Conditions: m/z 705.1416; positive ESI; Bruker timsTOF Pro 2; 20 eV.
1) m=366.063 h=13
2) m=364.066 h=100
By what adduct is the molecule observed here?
[2M+Na]+
Which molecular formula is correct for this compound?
C15H19NO4S2
